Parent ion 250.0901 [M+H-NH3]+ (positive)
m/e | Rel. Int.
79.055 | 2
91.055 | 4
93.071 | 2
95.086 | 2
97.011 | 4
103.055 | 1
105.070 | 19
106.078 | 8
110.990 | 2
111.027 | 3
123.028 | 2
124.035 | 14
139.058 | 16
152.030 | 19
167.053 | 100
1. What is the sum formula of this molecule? C13H18N2O2S
2. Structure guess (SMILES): CC(C)(C)c1ccc(C(=O)NC2(C(N)=O)CC2)s1
3. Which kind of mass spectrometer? Bruker timsTOF Pro 2
4. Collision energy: 40 eV
5. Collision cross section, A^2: 166.1
